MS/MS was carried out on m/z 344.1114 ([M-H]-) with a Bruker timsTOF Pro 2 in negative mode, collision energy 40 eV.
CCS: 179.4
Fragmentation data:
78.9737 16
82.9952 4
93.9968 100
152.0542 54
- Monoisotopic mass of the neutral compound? 345.1181
- Formula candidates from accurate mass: C16H18F3NO4 (-0.3 ppm), C14H23N3O3S2 (+1.7 ppm), C10H22F2N5O2PS (-3.8 ppm), C17H17ClFN5 (+8.8 ppm), C11H19N7O4S (-9.4 ppm); 69 CHNOPSFCl formulas within 10 ppm
- What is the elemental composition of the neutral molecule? C14H23N3O3S2
- Which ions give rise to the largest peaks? 152.0542 C8H10NS-, 93.9968 CH4NO2S-, 78.9737 HNO2S-
- SMILES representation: CC(C)(CNC(=O)N1CCCC1c1cccs1)NS(C)(=O)=O
